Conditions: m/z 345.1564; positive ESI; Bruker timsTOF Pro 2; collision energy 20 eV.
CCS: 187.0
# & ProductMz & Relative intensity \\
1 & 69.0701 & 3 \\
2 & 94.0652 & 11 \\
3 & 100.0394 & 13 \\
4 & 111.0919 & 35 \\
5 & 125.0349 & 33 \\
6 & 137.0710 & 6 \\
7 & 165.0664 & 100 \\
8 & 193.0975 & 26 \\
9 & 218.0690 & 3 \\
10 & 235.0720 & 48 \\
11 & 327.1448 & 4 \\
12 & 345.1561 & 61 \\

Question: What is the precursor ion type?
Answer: [M+H]+
Question: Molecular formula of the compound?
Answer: C17H20N4O4
Question: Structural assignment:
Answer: Cc1ccc([N+](=O)[O-])cc1NC(=O)CCc1nc(C2CCCC2)no1
